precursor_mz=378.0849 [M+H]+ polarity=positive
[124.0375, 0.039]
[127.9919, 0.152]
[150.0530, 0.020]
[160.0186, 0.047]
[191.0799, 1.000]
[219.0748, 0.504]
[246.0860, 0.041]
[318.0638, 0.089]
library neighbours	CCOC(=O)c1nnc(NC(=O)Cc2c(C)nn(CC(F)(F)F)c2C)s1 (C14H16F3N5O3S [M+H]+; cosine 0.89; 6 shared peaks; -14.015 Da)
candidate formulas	C14H20Cl2F3NO3 (+1.0 ppm), C13H14F3N5O3S (+1.8 ppm), C17H12N7O2P (-3.7 ppm); 141 CHNOPSFCl formulas within 10 ppm
formula	C13H14F3N5O3S
fragments	318.0638 C11H11F3N5OS+; 219.0748 C9H10F3N2O+; 191.0799 C8H10F3N2+
groups	ester, amide, methoxy, pyrazole, trifluoromethyl
smiles	COC(=O)c1nsc(NC(=O)Cc2c(C)nn(CC(F)(F)F)c2C)n1
instrument	Bruker timsTOF Pro 2
collision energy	40 eV
ccs	187.6
